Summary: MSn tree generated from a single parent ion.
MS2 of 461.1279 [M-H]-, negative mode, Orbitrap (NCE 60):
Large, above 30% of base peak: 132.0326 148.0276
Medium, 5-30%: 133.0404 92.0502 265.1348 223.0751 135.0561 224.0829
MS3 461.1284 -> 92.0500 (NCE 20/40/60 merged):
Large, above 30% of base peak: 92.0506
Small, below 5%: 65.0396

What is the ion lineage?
C24H21N4O4S- -(C18H15N3O4S)-> C6H6N-
Composition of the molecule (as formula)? C24H22N4O4S
Elucidated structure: C1CCc2ccc(CNC(=O)c3ccc(NS(=O)(=O)c4ccc5[nH]c(=O)[nH]c5c4)cc3)cc21
